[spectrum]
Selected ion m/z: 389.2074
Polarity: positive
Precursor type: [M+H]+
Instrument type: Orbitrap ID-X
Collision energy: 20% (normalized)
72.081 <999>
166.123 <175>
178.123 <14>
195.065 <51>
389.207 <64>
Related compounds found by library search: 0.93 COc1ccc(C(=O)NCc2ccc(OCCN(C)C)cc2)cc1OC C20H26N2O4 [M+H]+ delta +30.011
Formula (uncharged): C21H28N2O5
Superclass/class: Benzoic acids and derivatives
SMILES: C(NC(=O)c1cc(OC)c(OC)c(OC)c1)c1ccc(OCCN(C)C)cc1
Compound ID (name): trimethobenzamide
